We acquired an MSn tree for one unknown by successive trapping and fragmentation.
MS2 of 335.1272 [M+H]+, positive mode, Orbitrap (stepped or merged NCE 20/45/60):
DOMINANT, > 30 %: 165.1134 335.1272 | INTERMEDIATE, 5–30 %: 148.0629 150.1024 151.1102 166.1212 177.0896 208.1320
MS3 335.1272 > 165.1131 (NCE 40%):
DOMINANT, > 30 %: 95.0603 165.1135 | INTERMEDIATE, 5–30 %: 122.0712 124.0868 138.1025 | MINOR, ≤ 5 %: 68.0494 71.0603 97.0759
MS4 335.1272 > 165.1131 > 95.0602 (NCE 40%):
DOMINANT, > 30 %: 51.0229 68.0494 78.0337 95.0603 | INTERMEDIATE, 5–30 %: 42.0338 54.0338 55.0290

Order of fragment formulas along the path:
C16H20ClN4O2+ -(C8H7ClO2)-> C8H13N4+ -(C3H6N2)-> C5H7N2+
Based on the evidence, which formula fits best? C16H19ClN4O2
Any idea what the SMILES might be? Cc1cc(CNC(=O)COc2ccc(Cl)cc2)nc(N(C)C)n1
